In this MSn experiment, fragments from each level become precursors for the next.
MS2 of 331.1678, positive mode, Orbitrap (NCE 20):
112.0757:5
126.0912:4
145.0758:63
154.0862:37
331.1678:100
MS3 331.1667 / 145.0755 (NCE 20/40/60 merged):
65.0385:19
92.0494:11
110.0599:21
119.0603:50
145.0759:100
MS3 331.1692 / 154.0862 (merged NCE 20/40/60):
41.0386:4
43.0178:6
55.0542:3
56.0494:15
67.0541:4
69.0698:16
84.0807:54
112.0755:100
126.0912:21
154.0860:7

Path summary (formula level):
C15H27N2O4S+, minus C6H18O4S gives C9H9N2+
C15H27N2O4S+, minus C7H15NO2S gives C8H12NO2+
Precursor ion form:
[M+H]+
Predicted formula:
C15H26N2O4S
Structure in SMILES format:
CC(=O)N1CCCC(C(=O)N2CCC(C)(C)S(=O)(=O)CC2)C1
